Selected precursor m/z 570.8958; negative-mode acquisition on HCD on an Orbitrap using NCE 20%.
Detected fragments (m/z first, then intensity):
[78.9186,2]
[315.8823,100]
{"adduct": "[M-H]-", "formula": "C16H8Br2F6N6O", "diagnostic_ions": "78.9186 = bromide", "class": "Tetrazoles", "smiles": "O=C(Nc1cc(C(F)(F)F)cc(C(F)(F)F)c1)Nc1c(Br)cc(Br)cc1-c1nn[nH]n1"}
